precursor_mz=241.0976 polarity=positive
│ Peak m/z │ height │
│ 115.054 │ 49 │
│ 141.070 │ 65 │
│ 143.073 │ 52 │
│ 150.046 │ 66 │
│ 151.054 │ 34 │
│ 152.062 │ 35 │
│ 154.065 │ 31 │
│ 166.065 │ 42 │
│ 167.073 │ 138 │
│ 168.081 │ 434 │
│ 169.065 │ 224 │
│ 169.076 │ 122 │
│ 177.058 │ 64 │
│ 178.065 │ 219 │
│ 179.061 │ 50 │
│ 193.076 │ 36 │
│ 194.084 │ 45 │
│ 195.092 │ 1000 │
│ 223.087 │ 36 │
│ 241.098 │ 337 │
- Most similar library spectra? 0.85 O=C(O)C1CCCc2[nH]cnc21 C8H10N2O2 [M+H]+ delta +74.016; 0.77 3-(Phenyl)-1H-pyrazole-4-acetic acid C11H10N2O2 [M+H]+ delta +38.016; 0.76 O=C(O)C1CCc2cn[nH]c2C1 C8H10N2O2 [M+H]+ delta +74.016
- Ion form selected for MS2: [M+H]+
- Which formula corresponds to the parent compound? C14H12N2O2
- What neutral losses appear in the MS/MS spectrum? H2O (water) to 223.087; CH2O2 (formic acid (or H2O + CO)) to 195.092
- In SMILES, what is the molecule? Nc1ccc(C=Cc2cccc(C(=O)O)n2)cc1
- Instrument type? Orbitrap ID-X, MSn scans merged into one pseudo-MS2
- CE: NCE 20/30/40/60 merged
